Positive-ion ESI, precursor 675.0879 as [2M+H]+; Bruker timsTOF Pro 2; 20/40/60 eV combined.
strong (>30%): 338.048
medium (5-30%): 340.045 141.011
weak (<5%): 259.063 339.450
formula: C13H12ClN5O2S
smiles: CS(=O)(=O)c1ccc(CNc2ncnc3nc[nH]c23)cc1Cl
